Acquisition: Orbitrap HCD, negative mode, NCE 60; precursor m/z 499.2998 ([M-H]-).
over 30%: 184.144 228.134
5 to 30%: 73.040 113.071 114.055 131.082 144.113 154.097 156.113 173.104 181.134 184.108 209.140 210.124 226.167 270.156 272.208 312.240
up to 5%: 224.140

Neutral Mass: 500.3071
Candidate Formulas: C21H40N8O6 (0.0 ppm), C19H42F2N8O3S (+0.4 ppm), C26H48ClF3OS (+0.9 ppm), C29H42ClFN4 (-2.3 ppm); 62 CHNOPSFCl formulas within 5 ppm
Formula: C21H40N8O6
Groups: carboxylic acid, amide, alcohol, primary amine, guanidine, pyrrolidine
Smiles: CC(O)C(N)C(=O)NC(CCCCN)C(=O)N1CCCC1C(=O)NC(CCCN=C(N)N)C(=O)O
Name: Tuftsin
